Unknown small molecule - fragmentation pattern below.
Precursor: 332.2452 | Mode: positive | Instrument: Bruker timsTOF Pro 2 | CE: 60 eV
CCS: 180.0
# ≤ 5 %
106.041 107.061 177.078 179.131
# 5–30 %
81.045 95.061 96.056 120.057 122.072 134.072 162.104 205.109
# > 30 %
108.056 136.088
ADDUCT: [M+H]+
FORMULA: C18H29N5O
SMILES: CCC1CCC(NC(=O)N2CCCN(c3cccnn3)CC2)CC1
